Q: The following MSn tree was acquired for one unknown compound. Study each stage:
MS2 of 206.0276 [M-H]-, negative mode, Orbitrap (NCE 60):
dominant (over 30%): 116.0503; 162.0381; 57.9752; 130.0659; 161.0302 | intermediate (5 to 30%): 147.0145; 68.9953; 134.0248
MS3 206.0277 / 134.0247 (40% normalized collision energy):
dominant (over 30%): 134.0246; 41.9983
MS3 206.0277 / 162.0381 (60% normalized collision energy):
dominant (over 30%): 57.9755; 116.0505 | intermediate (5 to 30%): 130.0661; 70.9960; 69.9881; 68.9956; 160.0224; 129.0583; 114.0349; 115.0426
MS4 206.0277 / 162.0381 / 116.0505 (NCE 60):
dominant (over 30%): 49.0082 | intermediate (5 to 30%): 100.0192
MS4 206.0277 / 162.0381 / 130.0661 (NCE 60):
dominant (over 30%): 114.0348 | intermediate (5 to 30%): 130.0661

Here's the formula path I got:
C10H8NO2S-, minus CO2 gives C9H8NS-, minus CH2S gives C8H6N-
C10H8NO2S-, minus CO2 gives C9H8NS-, minus S gives C9H8N-
What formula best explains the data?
C10H9NO2S
Assigned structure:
Cc1ccnc2sc(C(=O)O)c(C)c12
